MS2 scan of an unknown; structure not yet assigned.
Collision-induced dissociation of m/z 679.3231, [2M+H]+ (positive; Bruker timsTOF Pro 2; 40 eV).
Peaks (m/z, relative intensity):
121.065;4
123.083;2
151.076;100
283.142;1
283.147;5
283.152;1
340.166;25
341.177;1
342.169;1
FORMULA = C19H21N3O3
SMILES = COc1ccc(OC)c(CN(C)C(=O)c2nc(C)n3ccccc23)c1
